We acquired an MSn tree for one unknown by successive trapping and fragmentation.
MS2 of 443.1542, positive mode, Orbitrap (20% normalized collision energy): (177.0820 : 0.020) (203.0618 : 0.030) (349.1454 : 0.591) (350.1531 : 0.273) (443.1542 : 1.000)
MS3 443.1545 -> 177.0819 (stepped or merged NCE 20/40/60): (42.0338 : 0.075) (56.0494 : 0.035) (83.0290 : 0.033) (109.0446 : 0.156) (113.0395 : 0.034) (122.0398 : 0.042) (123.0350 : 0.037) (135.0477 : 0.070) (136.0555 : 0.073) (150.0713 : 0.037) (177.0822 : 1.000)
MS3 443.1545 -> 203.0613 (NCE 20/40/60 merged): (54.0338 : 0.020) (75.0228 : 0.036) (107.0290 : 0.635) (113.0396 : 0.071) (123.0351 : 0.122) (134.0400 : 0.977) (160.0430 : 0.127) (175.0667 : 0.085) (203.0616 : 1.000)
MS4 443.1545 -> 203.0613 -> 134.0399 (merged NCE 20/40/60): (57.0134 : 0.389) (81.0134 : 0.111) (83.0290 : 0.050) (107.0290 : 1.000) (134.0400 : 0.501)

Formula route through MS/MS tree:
C22H24FN4O3S+ -(C12H14N2O3S)-> C10H10FN2+
C22H24FN4O3S+ -(C11H16N2O2S)-> C11H8FN2O+
adduct	[M+H]+
formula	C22H23FN4O3S
smiles	CCS(=O)(=O)N1CCCc2cc(NC(=O)c3cc(-c4ccc(F)cc4)nn3C)ccc21
